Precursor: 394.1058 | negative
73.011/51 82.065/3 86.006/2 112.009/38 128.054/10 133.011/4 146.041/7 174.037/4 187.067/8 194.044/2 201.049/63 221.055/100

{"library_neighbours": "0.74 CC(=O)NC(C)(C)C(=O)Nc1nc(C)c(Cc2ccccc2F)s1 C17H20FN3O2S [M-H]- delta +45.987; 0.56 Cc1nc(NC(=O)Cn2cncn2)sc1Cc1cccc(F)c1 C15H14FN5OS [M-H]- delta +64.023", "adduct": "[M-H]-", "neutral_mass": "395.1137", "formula": "C18H22FN3O2S2", "smiles": "N(C(=O)N1CCS(=O)CC(C)C1)c1nc(C)c(Cc2ccccc2F)s1", "name": "N-{5-[(2-fluorophenyl)methyl]-4-methyl-1,3-thiazol-2-yl}-6-methyl-1-oxo-1lambda4,4-thiazepane-4-carboxamide", "instrument": "Bruker timsTOF Pro 2", "collision_energy": "40 eV", "ccs": "211.4"}
